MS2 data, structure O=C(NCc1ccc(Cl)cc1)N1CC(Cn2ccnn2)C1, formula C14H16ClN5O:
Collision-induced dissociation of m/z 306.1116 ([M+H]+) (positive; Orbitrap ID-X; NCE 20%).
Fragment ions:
56.0495 5
70.0650 15
110.0712 4
122.0711 5
125.0152 51
139.0977 10
165.0466 5
165.0771 13
197.0477 2
237.0791 2
306.1116 100
